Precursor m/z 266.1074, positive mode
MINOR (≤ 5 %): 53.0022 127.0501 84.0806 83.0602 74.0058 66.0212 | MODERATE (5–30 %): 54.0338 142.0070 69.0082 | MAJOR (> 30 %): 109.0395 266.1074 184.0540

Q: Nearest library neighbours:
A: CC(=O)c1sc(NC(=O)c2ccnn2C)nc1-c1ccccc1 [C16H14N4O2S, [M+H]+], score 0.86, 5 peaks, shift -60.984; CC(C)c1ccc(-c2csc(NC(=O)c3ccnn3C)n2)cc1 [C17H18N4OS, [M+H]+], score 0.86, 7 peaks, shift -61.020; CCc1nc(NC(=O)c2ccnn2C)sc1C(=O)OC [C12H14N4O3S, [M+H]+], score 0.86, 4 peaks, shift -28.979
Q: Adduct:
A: [M+H]+
Q: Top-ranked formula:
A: C11H15N5OS
Q: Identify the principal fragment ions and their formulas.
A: 184.0540 C7H10N3OS+, 142.0070 C4H4N3OS+, 109.0395 C5H5N2O+
Q: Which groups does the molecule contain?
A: amide; pyrazole
Q: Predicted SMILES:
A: CC(C)Cc1nnc(NC(=O)c2ccnn2C)s1
Q: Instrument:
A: Orbitrap ID-X, MSn scans merged into one pseudo-MS2
Q: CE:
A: merged NCE 20/40/45/60
